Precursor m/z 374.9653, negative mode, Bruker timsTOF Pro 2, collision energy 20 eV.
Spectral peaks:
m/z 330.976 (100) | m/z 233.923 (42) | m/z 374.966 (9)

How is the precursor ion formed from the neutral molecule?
[M-H]-
Candidate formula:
C12H13BrN2O5S
Which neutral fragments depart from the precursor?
CO2 (carbon dioxide) to 330.976
Rings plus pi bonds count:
7
Predicted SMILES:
CN1CC(NS(=O)(=O)c2ccc(C(=O)O)cc2Br)CC1=O
